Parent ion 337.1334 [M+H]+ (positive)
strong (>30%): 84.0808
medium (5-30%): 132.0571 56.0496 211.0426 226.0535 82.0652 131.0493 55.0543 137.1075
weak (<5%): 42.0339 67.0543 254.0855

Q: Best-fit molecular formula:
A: C15H20N4O3S
Q: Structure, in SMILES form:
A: c1cc(OCc2cn(C3CCNCC3)nn2)cc(S(C)(=O)=O)c1
Q: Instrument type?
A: Orbitrap ID-X
Q: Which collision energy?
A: 30% (normalized)
